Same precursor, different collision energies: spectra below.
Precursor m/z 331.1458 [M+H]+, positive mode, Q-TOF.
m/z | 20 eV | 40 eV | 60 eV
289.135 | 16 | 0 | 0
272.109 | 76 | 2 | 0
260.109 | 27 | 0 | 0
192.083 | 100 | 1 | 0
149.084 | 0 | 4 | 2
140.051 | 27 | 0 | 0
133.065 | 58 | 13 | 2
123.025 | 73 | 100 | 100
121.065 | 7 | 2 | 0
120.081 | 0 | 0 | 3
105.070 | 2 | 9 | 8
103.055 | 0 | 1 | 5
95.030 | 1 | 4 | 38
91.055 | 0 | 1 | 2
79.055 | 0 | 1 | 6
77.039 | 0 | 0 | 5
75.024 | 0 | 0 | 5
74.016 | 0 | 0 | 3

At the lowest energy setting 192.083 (C11H11FNO+) is the base peak; at the highest, 123.025 (C7H4FO+) is.
Note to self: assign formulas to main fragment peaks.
289.135 C16H18FN2O2+, 272.109 C16H15FNO2+, 260.109 C15H15FNO2+, 192.083 C11H11FNO+, 140.051 C7H7FNO+, 133.065 C9H9O+, 123.025 C7H4FO+, 95.030 C6H4F+
Q: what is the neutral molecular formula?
C18H19FN2O3
SMILES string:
CC(=O)NCc1ccc(C2CCCN2C(=O)c2ccccc2F)o1
